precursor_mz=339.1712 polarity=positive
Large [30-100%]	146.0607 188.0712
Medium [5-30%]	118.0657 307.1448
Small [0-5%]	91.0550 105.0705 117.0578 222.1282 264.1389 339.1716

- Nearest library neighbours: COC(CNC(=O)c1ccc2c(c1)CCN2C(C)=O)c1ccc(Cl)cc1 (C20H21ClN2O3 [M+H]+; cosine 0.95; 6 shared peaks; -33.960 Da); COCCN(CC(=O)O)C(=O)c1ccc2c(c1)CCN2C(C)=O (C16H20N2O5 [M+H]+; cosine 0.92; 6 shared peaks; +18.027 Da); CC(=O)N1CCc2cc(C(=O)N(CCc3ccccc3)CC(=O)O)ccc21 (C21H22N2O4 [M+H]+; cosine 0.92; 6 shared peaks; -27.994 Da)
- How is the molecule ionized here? [M+H]+
- Formula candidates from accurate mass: C20H22N2O3 (+2.6 ppm), C16H26F3O2P (+4.9 ppm), C20H22F4 (-5.4 ppm), C14H23N6O2P (+5.7 ppm), C14H27ClN2O5 (+9.1 ppm); 45 CHNOPSFCl formulas within 10 ppm
- Best-fit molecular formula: C20H22N2O3
- Fragmentation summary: 188.0712 C11H10NO2+, 146.0607 C9H8NO+, 118.0657 C8H8N+
- Key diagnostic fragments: 91.0550 = benzyl/tropylium
- Give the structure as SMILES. COCc1ccccc1CNC(=O)c1ccc2c(c1)CCN2C(C)=O
- Which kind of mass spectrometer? Bruker timsTOF Pro 2
- Collision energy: stepped 20/40/60 eV
- CCS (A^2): 186.0
